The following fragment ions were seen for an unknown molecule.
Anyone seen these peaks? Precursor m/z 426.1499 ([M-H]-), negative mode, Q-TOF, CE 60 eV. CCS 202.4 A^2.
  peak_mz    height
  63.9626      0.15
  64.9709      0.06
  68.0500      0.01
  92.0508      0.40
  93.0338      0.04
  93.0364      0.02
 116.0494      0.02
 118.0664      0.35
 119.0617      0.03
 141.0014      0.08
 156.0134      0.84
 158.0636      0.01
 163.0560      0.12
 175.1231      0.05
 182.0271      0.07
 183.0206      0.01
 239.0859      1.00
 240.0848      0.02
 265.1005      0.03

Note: [M-H]- assumed; M = 426.1499 + 1.0073 = 427.1572 Da.
Taking C22H25N3O4S from the 166 candidates at 10 ppm (+1.4 ppm error, RDBE 12).
Diagnostic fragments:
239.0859 C11H15N2O2S-, loss of C11H9NO2
156.0134 C6H6NO2S-, loss of C16H18N2O2
118.0664 C8H8N-, loss of C14H16N2O4S
92.0508 C6H6N-, loss of C16H18N2O4S
63.9626 O2S-, loss of C22H24N3O2
Fragment-to-structure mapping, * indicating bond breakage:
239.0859 *N1CCC(NS(=O)(=O)c2ccccc2)CC1
156.0134 *NS(=O)(=O)c1ccccc1
This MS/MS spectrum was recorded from O=C1CC(N2CCC(NS(=O)(=O)c3ccccc3)CC2)C(=O)N1Cc1ccccc1, which has the formula C22H25N3O4S.
